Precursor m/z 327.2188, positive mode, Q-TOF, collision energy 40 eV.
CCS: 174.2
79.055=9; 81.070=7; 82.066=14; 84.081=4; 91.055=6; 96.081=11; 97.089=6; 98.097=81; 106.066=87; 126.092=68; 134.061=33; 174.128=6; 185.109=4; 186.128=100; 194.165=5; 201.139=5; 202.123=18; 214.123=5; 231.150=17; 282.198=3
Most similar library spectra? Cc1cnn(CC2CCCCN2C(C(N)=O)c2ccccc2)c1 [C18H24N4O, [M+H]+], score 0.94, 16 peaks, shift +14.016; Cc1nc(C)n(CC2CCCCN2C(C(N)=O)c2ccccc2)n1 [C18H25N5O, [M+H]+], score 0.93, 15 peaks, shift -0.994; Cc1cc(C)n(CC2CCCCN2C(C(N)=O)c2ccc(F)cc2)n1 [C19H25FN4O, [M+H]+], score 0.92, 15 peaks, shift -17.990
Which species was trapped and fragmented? [M+H]+
What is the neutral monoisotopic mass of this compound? 326.2107
Which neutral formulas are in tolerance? C19H26N4O (+2.6 ppm), C18H31ClN2O (-3.0 ppm), C15H32ClFN2O2 (-6.5 ppm), C18H30O5 (+6.7 ppm); 20 CHNOPSFCl formulas within 10 ppm
Candidate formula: C19H26N4O
Neutral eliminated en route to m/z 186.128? C6H11N3O
Best-matching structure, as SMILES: Cc1cc(C)n(CC2CCCCN2C(C(N)=O)c2ccccc2)n1
